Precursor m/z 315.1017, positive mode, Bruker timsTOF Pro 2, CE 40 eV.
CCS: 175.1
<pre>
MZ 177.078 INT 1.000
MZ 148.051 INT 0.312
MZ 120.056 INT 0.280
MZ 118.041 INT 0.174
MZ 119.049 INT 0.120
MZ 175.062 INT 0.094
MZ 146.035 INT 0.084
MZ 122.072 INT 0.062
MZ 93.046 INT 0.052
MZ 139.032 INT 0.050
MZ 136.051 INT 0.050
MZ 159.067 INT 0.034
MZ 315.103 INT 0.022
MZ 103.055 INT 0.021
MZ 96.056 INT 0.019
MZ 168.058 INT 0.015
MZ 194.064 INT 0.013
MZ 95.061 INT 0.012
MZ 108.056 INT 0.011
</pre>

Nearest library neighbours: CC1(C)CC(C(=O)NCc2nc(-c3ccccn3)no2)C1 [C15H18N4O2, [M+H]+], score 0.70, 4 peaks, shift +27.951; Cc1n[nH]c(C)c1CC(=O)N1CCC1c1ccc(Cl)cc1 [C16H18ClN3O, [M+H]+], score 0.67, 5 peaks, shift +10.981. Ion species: [M+H]+. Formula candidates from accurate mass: C16H15ClN4O (+3.1 ppm), C11H21ClFN2O3P (-5.8 ppm), C19H11FN4 (-7.5 ppm); 61 CHNOPSFCl formulas within 10 ppm. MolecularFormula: C16H15ClN4O. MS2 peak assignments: 177.078 C8H9N4O+; 175.062 C8H7N4O+; 148.051 C7H6N3O+; 120.056 C6H6N3+; 118.041 C6H4N3+. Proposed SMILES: CC(c1ccc(Cl)cc1)N(C)C(=O)c1ccc2nncn2c1.
